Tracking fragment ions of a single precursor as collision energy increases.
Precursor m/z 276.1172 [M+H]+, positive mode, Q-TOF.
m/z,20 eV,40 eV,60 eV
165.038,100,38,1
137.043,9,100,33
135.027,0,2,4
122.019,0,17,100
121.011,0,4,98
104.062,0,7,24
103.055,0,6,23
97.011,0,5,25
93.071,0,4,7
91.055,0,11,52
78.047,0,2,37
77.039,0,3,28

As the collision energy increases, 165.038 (C9H9OS+) gives way to 122.019 (C7H6S+) as the dominant ion.
Best-fit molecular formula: C14H17N3OS. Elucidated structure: CSc1ccc(C)c(C(=O)Nc2[nH]nc(C)c2C)c1. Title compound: N-(3,4-dimethyl-1H-pyrazol-5-yl)-2-methyl-5-(methylsulfanyl)benzamide.
